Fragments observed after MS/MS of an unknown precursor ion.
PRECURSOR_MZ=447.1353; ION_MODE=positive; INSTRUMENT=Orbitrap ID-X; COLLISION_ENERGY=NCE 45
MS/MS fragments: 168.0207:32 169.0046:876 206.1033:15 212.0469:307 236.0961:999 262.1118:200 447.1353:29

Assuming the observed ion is [M+H]+, M is 447.1353 - 1.0073 = 446.1280 Da.
Neutral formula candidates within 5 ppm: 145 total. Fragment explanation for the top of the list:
C25H19FN2O5 +0.5 ppm, 100%
C16H21F3N8S2 -0.6 ppm, 100%
C20H23ClN6O2S -2.6 ppm, 100%
Same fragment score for C20H23ClN6O2S and C25H19FN2O5; reported formula C20H23ClN6O2S (error -2.6 ppm, RDBE 12).
Product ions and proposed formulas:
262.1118 C12H16N5S+, loss of C8H8ClNO2
236.0961 C10H14N5S+, loss of C10H10ClNO2
212.0469 C10H11ClNO2+, loss of C10H13N5S
169.0046 C8H6ClO2+, loss of C12H18N6S
168.0207 C8H7ClNO+, loss of C12H17N5OS
These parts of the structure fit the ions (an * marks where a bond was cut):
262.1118 *CCn1ncc2c(N3CCCC3)nc(SC)nc21
236.0961 *n1ncc2c(N3CCCC3)nc(SC)nc21
212.0469 *CCNC(=O)c1cc(Cl)ccc1OC
169.0046 *C(=O)c1cc(Cl)ccc1OC
Formula C20H23ClN6O2S - structure COc1ccc(Cl)cc1C(=O)NCCn1ncc2c(N3CCCC3)nc(SC)nc21.
